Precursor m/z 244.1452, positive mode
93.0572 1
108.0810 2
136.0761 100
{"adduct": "[M+H]+", "neutral_mass": "243.1372", "formula": "C14H17N3O", "fragments": "136.0761 C8H10NO+", "smiles": "Cc1cccc(NC(=O)c2cc(C)n(C)c2C)n1", "name": "1,2,5-trimethyl-N-(6-methylpyridin-2-yl)-1H-pyrrole-3-carboxamide", "instrument": "Bruker timsTOF Pro 2", "collision_energy": "40 eV", "ccs": "157.9"}
